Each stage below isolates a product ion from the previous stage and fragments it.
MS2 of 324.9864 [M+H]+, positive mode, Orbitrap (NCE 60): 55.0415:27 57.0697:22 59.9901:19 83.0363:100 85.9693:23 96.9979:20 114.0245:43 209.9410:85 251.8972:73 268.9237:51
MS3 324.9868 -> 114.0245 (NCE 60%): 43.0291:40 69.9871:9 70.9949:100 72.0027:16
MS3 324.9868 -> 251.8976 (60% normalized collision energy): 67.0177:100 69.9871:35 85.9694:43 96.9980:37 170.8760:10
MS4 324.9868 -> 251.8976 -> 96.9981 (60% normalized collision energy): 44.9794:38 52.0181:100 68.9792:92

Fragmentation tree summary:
C9H14IN2OS+ -(C5H8IO)-> C4H6N2S+
C9H14IN2OS+ -(C4H11N)-> C5H3INOS+
{"formula": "C9H13IN2OS", "smiles": "CCCCSc1nc(=O)c(I)c(C)[nH]1"}
